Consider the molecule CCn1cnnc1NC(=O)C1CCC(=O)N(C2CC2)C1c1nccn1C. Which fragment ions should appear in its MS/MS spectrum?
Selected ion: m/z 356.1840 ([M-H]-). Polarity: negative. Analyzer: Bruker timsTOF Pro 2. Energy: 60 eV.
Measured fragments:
mz,intensity,formula
183.0042,10,
175.0612,12,C8H7N4O-
165.0787,14,
161.0705,13,C9H9N2O-
135.0893,13,
135.0656,10,C6H7N4-
134.0714,9,C7H8N3-
117.0456,11,C7H5N2-
111.0648,16,C4H7N4-
110.0600,11,C6H8NO-
109.0151,53,C3HN4O-
83.0360,100,C2H3N4-
CCS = 203.5
